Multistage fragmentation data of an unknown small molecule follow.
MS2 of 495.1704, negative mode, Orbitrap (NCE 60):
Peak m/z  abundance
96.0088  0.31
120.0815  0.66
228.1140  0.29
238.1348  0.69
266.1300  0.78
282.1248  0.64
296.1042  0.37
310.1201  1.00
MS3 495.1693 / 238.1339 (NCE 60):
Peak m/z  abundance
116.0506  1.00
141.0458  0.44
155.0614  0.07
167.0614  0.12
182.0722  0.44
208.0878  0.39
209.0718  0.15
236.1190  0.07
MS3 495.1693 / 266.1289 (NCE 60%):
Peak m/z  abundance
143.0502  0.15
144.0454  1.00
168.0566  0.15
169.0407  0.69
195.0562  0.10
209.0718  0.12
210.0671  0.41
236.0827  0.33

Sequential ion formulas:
C25H27N4O5S-, minus C10H11NO5S gives C15H16N3-
C25H27N4O5S-, minus C9H11NO4S gives C16H16N3O-
{"adduct": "[M-H]-", "formula": "C25H28N4O5S", "smiles": "CCCc1nn2c(c1-c1ccc(OC)c(S(=O)(=O)Nc3ccc(CC)cc3)c1)NC(=O)CCC2=O"}
